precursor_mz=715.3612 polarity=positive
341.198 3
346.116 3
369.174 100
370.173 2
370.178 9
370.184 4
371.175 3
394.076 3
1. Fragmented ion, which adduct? [2M+Na]+
2. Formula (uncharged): C20H24F2N2O
3. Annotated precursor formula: C40H48F4N4NaO2+
4. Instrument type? Bruker timsTOF Pro 2
5. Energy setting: 20 eV
6. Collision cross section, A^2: 257.3
